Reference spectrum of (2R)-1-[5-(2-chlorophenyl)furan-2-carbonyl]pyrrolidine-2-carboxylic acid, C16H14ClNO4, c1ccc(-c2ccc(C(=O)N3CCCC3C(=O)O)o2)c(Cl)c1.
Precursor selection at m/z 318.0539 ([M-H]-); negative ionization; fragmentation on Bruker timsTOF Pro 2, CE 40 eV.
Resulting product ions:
274.066/414 C15H13ClNO2-
238.087/140 C15H12NO2-
210.093/22 C14H12NO-
177.011/184 C10H6ClO-
169.029/161 C11H5O2-
162.056/999 C9H8NO2-
143.050/42 C10H7O-
142.042/98
141.034/75 C10H5O-
135.001/28
134.024/52 C7H4NO2-
